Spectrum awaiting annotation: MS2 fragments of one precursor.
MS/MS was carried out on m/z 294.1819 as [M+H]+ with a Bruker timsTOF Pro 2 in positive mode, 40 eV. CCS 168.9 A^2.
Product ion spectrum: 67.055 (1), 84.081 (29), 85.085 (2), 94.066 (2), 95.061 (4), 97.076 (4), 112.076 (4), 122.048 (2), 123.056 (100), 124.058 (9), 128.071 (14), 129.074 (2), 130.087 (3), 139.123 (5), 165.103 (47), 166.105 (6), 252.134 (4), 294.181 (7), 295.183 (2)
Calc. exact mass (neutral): 293.1739. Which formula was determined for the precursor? C15H24N3O3+. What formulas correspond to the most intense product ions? 165.103 C9H13N2O+, 139.123 C8H15N2+, 128.071 C6H10NO2+, 123.056 C6H7N2O+, 84.081 C5H10N+. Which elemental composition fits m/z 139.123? C8H15N2+. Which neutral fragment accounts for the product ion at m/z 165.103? C6H11NO2. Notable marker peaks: 84.081 = tetrahydropyridinium (piperidine type). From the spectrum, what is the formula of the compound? C15H23N3O3. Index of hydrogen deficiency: 6. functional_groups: carboxylic acid, amide, piperidine, pyrazole. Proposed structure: CCCn1nc(C)c(C(=O)N2CCCC(C(=O)O)C2)c1C. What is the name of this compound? 1-(3,5-dimethyl-1-propyl-1H-pyrazole-4-carbonyl)piperidine-3-carboxylic acid.
